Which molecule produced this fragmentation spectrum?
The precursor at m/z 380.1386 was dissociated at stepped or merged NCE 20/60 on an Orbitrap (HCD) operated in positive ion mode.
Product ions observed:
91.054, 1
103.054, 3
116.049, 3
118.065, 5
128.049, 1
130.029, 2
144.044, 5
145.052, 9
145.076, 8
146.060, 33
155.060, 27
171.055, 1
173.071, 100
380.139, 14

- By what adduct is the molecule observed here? [M+H-H2O]+
- Exact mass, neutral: 397.1426
- Precursor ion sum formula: C24H18N3O2+
- Main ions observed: 173.071 C10H9N2O+; 155.060 C10H7N2+; 146.060 C9H8NO+; 145.076 C9H9N2+; 145.052 C9H7NO+; 144.044 C9H6NO+; 118.065 C8H8N+
- m/z 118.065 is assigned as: C8H8N+
- Neutral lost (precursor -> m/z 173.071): C14H9NO
- Best-fit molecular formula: C24H19N3O3
- How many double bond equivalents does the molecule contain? 17
- Functional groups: amide, ketone, benzene ring
- Structure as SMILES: Cn1nc(CNC(=O)c2ccccc2C(=O)c2ccccc2)c2ccccc2c1=O
